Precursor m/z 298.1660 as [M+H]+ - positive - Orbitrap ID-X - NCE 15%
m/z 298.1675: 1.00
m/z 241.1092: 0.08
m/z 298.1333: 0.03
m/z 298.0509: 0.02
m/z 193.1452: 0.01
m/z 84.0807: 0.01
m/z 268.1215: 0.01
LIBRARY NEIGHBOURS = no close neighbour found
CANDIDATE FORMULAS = C16H27NS2 (+0.8 ppm), C16H19N5O (-0.8 ppm), C8H23N7O3S (+1.4 ppm), C8H21ClFN9 (-1.8 ppm), C15H23NO5 (+3.7 ppm); 10 CHNOPSFCl formulas within 5 ppm
FORMULA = C16H19N5O
FRAGMENTS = 241.1092 C13H13N4O+
NAME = Pipofezine
SMILES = CN1CCN(c2cc3c(nn2)Oc2ccccc2N3C)CC1
